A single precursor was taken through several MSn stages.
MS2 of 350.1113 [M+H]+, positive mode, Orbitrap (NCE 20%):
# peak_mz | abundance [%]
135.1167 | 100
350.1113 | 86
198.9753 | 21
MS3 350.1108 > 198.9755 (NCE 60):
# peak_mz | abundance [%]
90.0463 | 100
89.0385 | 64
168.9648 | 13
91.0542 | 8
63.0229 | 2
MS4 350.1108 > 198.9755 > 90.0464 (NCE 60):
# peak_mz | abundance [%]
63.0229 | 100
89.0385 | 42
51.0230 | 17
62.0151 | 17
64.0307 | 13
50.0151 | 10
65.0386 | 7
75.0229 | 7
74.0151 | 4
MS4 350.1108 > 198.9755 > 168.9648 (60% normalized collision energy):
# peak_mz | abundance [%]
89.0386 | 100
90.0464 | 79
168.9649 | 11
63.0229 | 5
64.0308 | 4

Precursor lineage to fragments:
C18H25BrNO+ -(C10H17N)-> C8H8BrO+ -(CH2BrO)-> C7H6+
C18H25BrNO+ -(C10H17N)-> C8H8BrO+ -(CH2O)-> C7H6Br+
1. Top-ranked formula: C18H24BrNO
2. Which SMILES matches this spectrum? COc1ccc(Br)cc1CNC12CC3CC(CC(C3)C1)C2
3. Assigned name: ABMA
